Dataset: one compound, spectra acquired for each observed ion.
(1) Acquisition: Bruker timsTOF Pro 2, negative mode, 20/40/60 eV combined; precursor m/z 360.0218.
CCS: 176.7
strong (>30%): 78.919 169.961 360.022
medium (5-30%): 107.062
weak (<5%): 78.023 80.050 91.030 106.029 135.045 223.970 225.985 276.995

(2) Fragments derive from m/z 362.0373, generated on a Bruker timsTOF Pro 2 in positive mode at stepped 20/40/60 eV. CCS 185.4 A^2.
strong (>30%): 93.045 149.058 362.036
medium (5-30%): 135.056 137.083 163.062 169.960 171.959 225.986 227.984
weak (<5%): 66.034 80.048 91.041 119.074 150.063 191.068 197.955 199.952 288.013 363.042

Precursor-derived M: 361.0291 from 360.0218 as [M-H]-; 361.0300 from 362.0373 as [M+H]+.
1. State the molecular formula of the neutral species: C13H12BrN7O
2. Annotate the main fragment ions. from the [M-H]- precursor, 223.970 C9H7BrNO-, 169.961 C6H5BrN-, 135.045 C4H3N6-, 78.919 Br-
3. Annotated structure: N(CCC(=O)Nc1ccc(Br)cc1)c1ccc2nnnn2n1
4. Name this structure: N-(4-bromophenyl)-3-({[1,2,3,4]tetrazolo[1,5-b]pyridazin-6-yl}amino)propanamide
